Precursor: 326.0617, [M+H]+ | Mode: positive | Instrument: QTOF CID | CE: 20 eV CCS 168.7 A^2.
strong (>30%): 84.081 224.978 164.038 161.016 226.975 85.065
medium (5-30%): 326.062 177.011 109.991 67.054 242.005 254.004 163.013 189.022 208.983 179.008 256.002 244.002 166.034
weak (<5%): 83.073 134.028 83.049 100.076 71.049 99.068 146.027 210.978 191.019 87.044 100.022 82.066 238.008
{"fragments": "224.978 C10H6ClO2S+, 164.038 C5H10NO3S+, 84.081 C5H10N+", "formula": "C15H16ClNO3S", "rdbe": "8", "smiles": "c12ccccc1c(S(=O)(=O)NCC1CCCO1)ccc2Cl", "name": "4-chloro-N-[(oxolan-2-yl)methyl]naphthalene-1-sulfonamide"}
